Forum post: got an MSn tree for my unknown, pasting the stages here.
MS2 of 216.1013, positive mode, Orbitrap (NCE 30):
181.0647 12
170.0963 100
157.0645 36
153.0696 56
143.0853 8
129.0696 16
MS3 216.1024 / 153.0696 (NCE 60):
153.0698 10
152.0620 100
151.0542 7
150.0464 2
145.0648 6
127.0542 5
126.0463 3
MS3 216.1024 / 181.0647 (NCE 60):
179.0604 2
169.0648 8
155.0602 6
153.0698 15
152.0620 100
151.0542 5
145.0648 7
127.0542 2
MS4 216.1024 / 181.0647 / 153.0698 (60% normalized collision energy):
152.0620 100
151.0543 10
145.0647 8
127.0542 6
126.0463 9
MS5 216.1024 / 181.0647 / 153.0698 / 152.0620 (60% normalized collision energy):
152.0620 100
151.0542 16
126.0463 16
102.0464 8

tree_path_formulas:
C13H14NO2+, minus CH5NO2 gives C12H9+
C13H14NO2+, minus H5NO gives C13H9O+, minus CO gives C12H9+, minus H gives C12H8+
1. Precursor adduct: [M+H]+
2. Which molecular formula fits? C13H13NO2
3. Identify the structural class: Naphthalenes
4. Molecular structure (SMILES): NC(Cc1ccc2ccccc2c1)C(=O)O
5. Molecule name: 3-(2-Naphthyl)-L-alanine
